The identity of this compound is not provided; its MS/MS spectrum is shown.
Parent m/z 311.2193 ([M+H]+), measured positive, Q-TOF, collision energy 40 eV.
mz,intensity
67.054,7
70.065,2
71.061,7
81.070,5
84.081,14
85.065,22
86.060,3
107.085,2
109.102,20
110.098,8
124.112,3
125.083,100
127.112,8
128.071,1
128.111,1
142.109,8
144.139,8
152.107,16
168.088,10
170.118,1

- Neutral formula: C14H26N6O2
- Translate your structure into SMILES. CN(C)c1nnc(CNC(=O)N2CCCC2(C)CCCO)[nH]1
